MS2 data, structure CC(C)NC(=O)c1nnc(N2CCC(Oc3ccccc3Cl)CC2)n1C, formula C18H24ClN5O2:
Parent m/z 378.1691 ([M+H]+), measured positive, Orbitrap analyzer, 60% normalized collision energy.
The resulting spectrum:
medium, 5-30%: 57.0444, 58.0649 [C3H8N+], 69.0445, 154.0720 [C5H8N5O+], 222.1348 [C10H16N5O+] | tall, above 30% of base peak: 111.0662 [C4H7N4+], 137.0819 [C6H9N4+], 196.1191 [C8H14N5O+]
